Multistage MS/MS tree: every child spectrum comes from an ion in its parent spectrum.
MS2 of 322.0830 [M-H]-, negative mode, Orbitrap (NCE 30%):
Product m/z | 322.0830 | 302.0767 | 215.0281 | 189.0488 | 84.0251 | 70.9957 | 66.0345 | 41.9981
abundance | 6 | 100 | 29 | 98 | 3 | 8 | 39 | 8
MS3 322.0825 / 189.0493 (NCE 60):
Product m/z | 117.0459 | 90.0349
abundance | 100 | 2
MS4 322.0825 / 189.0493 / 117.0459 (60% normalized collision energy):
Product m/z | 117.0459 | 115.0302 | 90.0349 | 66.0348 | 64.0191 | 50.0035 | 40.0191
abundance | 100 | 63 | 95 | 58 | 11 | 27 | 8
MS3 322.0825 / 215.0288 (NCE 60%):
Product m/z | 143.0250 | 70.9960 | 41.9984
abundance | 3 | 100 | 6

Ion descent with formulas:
C15H14F2N3OS-, minus C5H5F2NO gives C10H9N2S-, minus C3H4S gives C7H5N2-
C15H14F2N3OS-, minus C4H7F2N gives C11H7N2OS-
{"formula": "C15H15F2N3OS", "smiles": "Cc1csc(-c2ccc(NC(=O)N3CCC(F)(F)C3)cc2)n1"}
